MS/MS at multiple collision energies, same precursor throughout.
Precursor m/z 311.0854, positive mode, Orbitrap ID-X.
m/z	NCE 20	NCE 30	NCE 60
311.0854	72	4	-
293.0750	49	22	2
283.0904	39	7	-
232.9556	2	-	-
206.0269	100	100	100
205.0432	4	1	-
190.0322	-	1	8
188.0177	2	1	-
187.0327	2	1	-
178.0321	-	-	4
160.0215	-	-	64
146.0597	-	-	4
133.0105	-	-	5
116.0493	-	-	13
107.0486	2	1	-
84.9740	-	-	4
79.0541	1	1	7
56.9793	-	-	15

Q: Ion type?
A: [M+H-H2O]+
Q: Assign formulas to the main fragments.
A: 293.0750 C17H13N2OS+; 283.0904 C16H15N2OS+; 160.0215 C9H6NS+; 116.0493 C8H6N+
Q: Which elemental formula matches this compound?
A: C17H16N2O3S
Q: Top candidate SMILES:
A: CC(O)(CNC(=O)c1csc(-c2ccccc2)n1)c1ccco1
